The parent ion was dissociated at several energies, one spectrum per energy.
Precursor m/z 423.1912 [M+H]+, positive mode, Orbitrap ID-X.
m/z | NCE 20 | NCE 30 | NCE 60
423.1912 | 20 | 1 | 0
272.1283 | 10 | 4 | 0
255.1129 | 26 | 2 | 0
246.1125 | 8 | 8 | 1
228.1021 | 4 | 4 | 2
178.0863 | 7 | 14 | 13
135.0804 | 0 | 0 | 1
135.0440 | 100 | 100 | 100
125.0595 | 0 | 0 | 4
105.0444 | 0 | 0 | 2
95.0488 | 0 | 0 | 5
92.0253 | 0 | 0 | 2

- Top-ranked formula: C24H26N2O5
- Which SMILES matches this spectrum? COc1cc(C2c3cccn3CCN2C(=O)c2ccc(OC)cc2)cc(OC)c1OC
